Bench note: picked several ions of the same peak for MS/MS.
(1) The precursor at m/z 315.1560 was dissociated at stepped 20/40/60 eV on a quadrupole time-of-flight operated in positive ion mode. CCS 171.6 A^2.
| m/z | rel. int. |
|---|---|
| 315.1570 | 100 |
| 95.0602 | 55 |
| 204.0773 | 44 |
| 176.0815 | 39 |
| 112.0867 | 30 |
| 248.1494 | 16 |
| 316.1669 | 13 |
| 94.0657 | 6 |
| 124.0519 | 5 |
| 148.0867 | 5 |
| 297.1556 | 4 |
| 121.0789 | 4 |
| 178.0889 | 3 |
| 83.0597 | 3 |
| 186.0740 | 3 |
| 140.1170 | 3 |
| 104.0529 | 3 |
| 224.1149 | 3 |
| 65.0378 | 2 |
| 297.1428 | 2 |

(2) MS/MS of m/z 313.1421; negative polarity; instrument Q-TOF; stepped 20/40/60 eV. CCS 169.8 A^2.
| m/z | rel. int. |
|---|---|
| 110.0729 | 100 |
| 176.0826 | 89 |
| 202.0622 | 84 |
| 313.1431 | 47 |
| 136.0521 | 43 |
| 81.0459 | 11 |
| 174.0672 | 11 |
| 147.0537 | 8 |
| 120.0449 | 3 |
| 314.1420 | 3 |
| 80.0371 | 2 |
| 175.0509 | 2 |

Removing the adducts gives 314.1487 from 315.1560 as [M+H]+, 314.1494 from 313.1421 as [M-H]-.
Question: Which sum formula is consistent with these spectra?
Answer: C15H18N6O2
Question: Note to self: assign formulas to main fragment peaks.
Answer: from the [M-H]- precursor, 202.0622 C10H8N3O2-, 176.0826 C9H10N3O-, 136.0521 C6H6N3O-, 110.0729 C5H8N3-, 81.0459 C4H5N2-
Question: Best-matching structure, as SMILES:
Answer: Cc1nc2cc(=O)[nH]n2c(C)c1CC(=O)NCCc1ncc[nH]1
